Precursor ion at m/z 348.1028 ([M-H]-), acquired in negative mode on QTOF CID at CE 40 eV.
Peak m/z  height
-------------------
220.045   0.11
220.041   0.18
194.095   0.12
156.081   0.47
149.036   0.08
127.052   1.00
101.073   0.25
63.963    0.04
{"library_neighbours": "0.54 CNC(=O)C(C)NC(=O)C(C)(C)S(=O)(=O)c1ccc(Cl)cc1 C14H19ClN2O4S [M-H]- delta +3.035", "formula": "C16H19N3O4S", "fragments": "220.045 C11H10NO2S-, 194.095 C9H12N3O2-, 149.036 C7H5N2O2-, 127.052 C5H7N2O2-, 101.073 C4H9N2O-", "smiles": "c1cn(S(=O)(=O)c2ccc(C)cc2)cc1C(=O)NCC(=O)NCC", "name": "N-ethyl-2-{[1-(4-methylbenzenesulfonyl)-1H-pyrrol-3-yl]formamido}acetamide"}
